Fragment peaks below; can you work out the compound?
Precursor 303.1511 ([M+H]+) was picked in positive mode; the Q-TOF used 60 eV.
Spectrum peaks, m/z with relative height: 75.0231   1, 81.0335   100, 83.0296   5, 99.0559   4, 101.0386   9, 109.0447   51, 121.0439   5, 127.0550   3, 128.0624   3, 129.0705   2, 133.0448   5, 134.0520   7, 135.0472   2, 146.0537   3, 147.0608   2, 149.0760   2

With [M+H]+ as the ion type, we get M = 303.1511 - 1.0073 = 302.1438.
Candidate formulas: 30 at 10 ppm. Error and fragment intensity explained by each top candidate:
C10H19FN8S +0.3 ppm, 97%
C17H19FN2O2 +2.5 ppm, 100%
C10H16F2N8O +7.6 ppm, 100%
C12H17F3N6 -9.5 ppm, 97%
No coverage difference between C17H19FN2O2 and C10H16F2N8O was observed; formula = C17H19FN2O2 (+2.5 ppm, RDBE 9).
Which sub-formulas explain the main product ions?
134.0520 C9H7F+, loss of C8H13N2O2
133.0448 C9H6F+, loss of C8H14N2O2
121.0439 C8H6F+, loss of C9H14N2O2
109.0447 C7H6F+, loss of C10H14N2O2; fluorobenzyl
101.0386 C8H5+, loss of C9H15FN2O2
99.0559 C4H7N2O+, loss of C13H13FO
81.0335 C5H5O+, loss of C12H15FN2O
Pieces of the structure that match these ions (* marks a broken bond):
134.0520 *C1(c2ccccc2F)CC1
133.0448 *C1(c2ccccc2F)CC1
99.0559 *CNC(=O)N(C)C*
81.0335 *Cc1ccco1
Identified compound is 3-{[1-(2-fluorophenyl)cyclopropyl]methyl}-1-[(furan-2-yl)methyl]-1-methylurea; C17H19FN2O2; CN(Cc1ccco1)C(=O)NCC1(c2ccccc2F)CC1
